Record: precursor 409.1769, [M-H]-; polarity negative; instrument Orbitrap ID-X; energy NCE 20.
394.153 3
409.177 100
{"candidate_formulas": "C23H26N2O5 (0.0 ppm), C21H28F2N2O2S (+0.5 ppm), C10H25F3N8O6 (-1.8 ppm); 62 CHNOPSFCl formulas within 5 ppm", "formula": "C23H26N2O5", "smiles": "COc1cc(C(=O)Nc2ccc3c(c2)N(C(=O)C2CC2)CCC3)cc(OC)c1OC"}
